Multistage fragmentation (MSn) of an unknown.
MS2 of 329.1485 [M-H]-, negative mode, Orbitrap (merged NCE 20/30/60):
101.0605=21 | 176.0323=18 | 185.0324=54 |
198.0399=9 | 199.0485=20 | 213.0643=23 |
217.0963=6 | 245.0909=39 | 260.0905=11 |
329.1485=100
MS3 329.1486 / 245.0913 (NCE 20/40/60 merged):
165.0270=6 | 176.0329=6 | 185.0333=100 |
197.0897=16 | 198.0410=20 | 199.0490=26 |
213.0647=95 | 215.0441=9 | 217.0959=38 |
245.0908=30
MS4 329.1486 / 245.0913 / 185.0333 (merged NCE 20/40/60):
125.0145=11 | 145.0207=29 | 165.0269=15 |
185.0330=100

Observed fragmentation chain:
C16H20F3N2O2-, minus C5H8O gives C11H12F3N2O-, minus C3H8O gives C8H4F3N2-
Q: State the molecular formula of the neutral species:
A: C16H21F3N2O2
Q: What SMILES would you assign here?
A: C1CN(c2ccc(C(F)(F)F)cc2NC(=O)CC(C)C)CCO1
Q: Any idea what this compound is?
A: 3-methyl-N-[2-morpholin-4-yl-5-(trifluoromethyl)phenyl]butanamide
